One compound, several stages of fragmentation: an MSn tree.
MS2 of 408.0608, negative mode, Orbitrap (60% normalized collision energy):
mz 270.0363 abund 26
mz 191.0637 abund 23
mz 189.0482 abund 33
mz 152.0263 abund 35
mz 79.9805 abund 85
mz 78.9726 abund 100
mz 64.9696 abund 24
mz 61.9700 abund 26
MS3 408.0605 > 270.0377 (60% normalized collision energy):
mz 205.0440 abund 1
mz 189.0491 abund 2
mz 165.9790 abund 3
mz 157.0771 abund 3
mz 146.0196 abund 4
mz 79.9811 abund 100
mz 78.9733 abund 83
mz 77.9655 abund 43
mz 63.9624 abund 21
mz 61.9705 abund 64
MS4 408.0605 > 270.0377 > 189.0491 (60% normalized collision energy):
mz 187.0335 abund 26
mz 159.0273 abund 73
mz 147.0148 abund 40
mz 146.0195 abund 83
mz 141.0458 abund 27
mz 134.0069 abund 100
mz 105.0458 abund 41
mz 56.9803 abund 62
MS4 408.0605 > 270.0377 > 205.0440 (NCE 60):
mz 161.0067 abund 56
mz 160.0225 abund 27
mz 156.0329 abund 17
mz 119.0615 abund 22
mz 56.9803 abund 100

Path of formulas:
C18H19ClN3O2S2- -(C8H7Cl)-> C10H12N3O2S2- -(H3NO2S)-> C10H9N2S-
Adduct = [M-H]-
Formula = C18H20ClN3O2S2
Smiles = c1(-c2c(C)sc(C)c2S(=O)(=O)NCCc2ccc(Cl)cc2)cc(C)[nH]n1
Name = N-[2-(4-CHLOROPHENYL)ETHYL]-2,5-DIMETHYL-4-(3-METHYL-1H-PYRAZOL-5-YL)THIOPHENE-3-SULFONAMIDE
